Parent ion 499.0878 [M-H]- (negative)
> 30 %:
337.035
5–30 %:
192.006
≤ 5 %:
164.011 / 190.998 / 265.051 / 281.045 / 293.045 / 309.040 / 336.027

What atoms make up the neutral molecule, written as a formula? C24H20O12. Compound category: Phenylpropanoids and polyketides > Coumarins and derivatives. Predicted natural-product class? Shikimates and Phenylpropanoids > Coumarins > Simple coumarins. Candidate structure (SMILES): O=c1ccc2ccc(Oc3cc4cc(O)c(OC5OC(CO)C(O)C(O)C5O)cc4oc3=O)cc2o1. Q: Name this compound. demethyldaphnoretin-7-O-glucoside. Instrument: Orbitrap ID-X. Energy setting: 45% (normalized).
